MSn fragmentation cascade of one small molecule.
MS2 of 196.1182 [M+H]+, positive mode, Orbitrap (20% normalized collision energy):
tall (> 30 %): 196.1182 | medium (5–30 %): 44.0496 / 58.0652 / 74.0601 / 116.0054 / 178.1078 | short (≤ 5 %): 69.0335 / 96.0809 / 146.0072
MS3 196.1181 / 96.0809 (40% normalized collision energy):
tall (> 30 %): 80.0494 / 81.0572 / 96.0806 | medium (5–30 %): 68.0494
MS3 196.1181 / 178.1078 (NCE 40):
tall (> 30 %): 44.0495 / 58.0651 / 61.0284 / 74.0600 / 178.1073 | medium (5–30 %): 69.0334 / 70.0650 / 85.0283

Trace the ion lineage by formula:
C7H18NO5+, minus H2O gives C7H16NO4+
Question: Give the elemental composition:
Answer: C7H17NO5
Question: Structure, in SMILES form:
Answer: CNCC(O)C(O)C(O)C(O)CO
Question: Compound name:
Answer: meglumine
